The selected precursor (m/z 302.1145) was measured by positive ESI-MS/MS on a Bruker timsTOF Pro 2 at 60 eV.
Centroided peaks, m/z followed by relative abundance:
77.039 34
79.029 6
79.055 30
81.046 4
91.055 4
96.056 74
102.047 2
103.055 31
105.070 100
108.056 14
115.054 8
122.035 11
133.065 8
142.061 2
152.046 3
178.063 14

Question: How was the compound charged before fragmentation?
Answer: [M+H]+
Question: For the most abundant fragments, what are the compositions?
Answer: 178.063 C8H8N3O2+, 122.035 C5H4N3O+, 108.056 C5H6N3+, 105.070 C8H9+, 103.055 C8H7+, 96.056 C4H6N3+, 79.055 C6H7+, 77.039 C6H5+
Question: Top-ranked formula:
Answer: C15H15N3O4
Question: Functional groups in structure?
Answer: carboxylic acid, amide, benzene ring, pyrazole
Question: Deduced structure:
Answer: O=C(O)Cn1ccc(NC(=O)C2COc3ccccc3C2)n1
Question: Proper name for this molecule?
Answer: 2-[3-(3,4-dihydro-2H-1-benzopyran-3-amido)-1H-pyrazol-1-yl]acetic acid
